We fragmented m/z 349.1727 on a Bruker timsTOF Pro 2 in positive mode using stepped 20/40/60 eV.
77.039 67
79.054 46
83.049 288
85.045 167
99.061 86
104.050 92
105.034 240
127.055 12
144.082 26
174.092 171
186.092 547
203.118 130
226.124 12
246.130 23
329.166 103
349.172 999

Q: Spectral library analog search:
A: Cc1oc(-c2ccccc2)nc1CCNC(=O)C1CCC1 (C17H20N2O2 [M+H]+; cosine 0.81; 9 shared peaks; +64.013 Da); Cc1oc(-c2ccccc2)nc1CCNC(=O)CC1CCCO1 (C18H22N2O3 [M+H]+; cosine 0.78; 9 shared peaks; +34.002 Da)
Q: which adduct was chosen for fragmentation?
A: [M+H]+
Q: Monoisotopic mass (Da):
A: 348.1649
Q: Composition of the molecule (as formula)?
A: C19H22F2N2O2
Q: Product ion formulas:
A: 105.034 C7H5O+; 85.045 C5H6F+; 83.049 C5H7O+
Q: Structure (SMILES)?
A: Cc1oc(-c2ccccc2)nc1CCNC(=O)CC1CCC(F)(F)C1
Q: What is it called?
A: 2-(3,3-difluorocyclopentyl)-N-[2-(5-methyl-2-phenyl-1,3-oxazol-4-yl)ethyl]acetamide
